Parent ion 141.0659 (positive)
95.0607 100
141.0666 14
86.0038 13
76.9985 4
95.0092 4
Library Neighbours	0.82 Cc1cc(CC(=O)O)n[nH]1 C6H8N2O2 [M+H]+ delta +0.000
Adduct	[M+H]+
Formula	C6H8N2O2
Fragments	95.0607 C5H7N2+
Smiles	Cn1cc(CC(=O)O)cn1
Instrument	Orbitrap ID-X
Collision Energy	NCE 30%
